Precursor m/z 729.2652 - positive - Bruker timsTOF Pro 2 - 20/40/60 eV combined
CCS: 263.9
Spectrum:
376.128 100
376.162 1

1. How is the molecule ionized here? [2M+Na]+
2. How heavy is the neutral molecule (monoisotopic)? 353.1376
3. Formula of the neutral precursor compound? C19H19N3O4
